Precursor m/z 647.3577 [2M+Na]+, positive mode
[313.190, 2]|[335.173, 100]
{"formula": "C19H24N2O2", "fragments": "335.173 C19H24N2NaO2+", "instrument": "Bruker timsTOF Pro 2", "collision_energy": "20/40/60 eV combined", "ccs": "248.3"}
